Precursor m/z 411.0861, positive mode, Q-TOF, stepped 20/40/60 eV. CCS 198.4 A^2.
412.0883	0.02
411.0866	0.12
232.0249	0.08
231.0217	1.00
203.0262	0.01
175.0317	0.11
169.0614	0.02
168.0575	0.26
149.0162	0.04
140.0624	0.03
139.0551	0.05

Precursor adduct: [M+H]+. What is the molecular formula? C20H15ClN4O4. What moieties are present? benzene ring; pyrimidine; aryl chloride. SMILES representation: Cc1c(-c2noc(-c3ccc(Oc4ccccc4Cl)cc3)n2)c(=O)[nH]c(=O)n1C.
